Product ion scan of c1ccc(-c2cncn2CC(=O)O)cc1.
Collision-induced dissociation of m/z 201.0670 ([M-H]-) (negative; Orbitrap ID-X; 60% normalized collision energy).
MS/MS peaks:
50.0032	9	C3N-
101.0393	16
102.0344	6
116.0503	25
128.0502	6	C9H6N-
143.0612	22	C9H7N2-
146.0609	15
154.0535	9
155.0611	100	C10H7N2-
156.0691	10	C10H8N2-
157.0768	14	C10H9N2-
